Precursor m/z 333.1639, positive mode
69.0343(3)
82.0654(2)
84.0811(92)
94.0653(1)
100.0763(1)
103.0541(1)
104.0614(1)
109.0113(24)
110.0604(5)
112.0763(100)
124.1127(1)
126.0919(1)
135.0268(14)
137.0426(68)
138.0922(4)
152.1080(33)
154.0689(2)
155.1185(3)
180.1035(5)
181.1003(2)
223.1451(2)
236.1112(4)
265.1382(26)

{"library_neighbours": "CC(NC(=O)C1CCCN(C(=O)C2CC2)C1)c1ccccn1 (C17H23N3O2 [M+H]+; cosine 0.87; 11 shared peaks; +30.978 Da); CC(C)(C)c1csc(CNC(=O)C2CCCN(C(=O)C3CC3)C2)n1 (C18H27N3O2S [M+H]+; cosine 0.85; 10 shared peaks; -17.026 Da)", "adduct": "[M+H]+", "neutral_mass": "332.1558", "formula": "C18H24N2O2S", "precursor_ion": "C18H25N2O2S+", "name": "1-cyclopropanecarbonyl-N-[2-(phenylsulfanyl)ethyl]piperidine-3-carboxamide", "smiles": "C(=O)(NCCSc1ccccc1)C1CCCN(C(=O)C2CC2)C1", "instrument": "Bruker timsTOF Pro 2", "collision_energy": "40 eV", "ccs": "178.8"}
